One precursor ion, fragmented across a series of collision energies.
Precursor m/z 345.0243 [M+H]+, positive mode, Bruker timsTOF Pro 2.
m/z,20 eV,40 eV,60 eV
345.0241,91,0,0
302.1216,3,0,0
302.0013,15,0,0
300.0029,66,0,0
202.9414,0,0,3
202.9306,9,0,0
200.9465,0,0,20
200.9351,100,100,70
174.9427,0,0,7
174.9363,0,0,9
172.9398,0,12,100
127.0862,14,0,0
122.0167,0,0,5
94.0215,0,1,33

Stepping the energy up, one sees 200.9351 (C7H3BrFO+) lose its lead to 172.9398 (C6H3BrF+).
Neutral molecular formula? C13H14BrFN2O3
Deduced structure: NC(=O)C1(O)CCCN(C(=O)c2ccc(F)cc2Br)C1
